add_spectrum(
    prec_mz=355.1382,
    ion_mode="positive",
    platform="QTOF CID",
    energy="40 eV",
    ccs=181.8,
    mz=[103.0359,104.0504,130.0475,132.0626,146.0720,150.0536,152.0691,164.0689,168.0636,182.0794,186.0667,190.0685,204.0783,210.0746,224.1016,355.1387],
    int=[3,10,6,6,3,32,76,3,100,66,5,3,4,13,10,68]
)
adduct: [M+H]+
formula: C16H17F3N4O2
groups: amide, alcohol, benzene ring, piperidine, trifluoromethyl
smiles: O=C(Cn1cnc(-c2ccccc2)n1)N1CCCC(O)(C(F)(F)F)C1
